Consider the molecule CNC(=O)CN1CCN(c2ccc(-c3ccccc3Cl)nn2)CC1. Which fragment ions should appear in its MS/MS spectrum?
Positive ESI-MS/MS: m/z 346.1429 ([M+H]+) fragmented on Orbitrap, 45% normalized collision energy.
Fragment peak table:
258.0793 26 C14H13ClN3+
232.0637 100 C12H11ClN3+
206.0484 7 C10H9ClN3+
82.0647 8 C5H8N+
72.0442 3 C3H6NO+
